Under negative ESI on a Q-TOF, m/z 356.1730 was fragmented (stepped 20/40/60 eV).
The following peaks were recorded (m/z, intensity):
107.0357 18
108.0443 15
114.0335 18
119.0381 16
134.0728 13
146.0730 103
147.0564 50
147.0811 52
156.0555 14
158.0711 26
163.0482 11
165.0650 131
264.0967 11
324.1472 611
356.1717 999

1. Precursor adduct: [M-H]-
2. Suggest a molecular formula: C18H23N5O3
3. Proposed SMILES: C1(c2nc(C3CC3)n[nH]2)CC(OC)CN1C(=O)c1cc(C)nc(OC)c1
